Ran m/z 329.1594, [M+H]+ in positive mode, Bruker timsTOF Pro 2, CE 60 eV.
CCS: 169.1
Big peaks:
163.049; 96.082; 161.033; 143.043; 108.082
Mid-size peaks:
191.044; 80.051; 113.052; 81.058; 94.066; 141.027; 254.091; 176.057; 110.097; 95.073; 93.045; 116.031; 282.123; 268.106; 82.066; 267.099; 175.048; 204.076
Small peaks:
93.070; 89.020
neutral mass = 328.1511
precursor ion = C15H20F3N4O+
fragments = 163.049 C6H6F3N2+, 161.033 C6H4F3N2+, 96.082 C6H10N+
formula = C15H19F3N4O
rdbe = 7
groups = amide; secondary amine; pyrrolidine; pyrimidine; trifluoromethyl
smiles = Cc1cc(C(F)(F)F)nc(C(=O)N2CC3(C)CNCC3(C)C2)n1
